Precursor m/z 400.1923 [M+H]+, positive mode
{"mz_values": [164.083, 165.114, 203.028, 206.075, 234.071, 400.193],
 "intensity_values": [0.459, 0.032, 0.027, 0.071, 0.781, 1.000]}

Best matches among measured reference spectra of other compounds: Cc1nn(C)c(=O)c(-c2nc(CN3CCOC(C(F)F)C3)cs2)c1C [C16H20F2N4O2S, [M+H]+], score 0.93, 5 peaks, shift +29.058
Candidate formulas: C19H25N7OS (+2.2 ppm), C11H26F5N7OS (+2.6 ppm), C18H27ClFN5O2 (+3.2 ppm), C19H30FN3OS2 (+9.0 ppm), C20H28ClF2N3O (-9.7 ppm); 83 CHNOPSFCl formulas within 10 ppm
Give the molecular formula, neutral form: C19H25N7OS
Which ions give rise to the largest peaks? 234.071 C11H12N3OS+, 206.075 C10H12N3S+, 165.114 C8H13N4+
Which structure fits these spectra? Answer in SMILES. Cc1nc(C2CCCN(Cc3csc(-c4c(C)c(C)nn(C)c4=O)n3)C2)n[nH]1
Which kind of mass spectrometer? Bruker timsTOF Pro 2
Collision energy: 20/40/60 eV combined
CCS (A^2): 194.1
